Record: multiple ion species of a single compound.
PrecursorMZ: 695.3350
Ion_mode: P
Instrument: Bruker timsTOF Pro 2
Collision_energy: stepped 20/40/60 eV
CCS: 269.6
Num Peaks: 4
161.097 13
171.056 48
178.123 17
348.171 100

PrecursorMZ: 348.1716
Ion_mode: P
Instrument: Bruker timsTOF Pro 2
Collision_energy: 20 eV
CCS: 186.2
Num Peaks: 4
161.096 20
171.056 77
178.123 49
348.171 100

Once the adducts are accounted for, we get 347.1639 from 695.3350 as [2M+H]+, 347.1643 from 348.1716 as [M+H]+.
1. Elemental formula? C21H21N3O2
2. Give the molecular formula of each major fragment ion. from the [M+H]+ precursor, 178.123 C11H16NO+; 171.056 C10H7N2O+; 161.096 C11H13O+
3. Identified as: N-(isoquinolin-5-yl)-2-(4-methoxyphenyl)pyrrolidine-1-carboxamide
4. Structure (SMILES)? c1cncc2cccc(NC(=O)N3CCCC3c3ccc(OC)cc3)c12
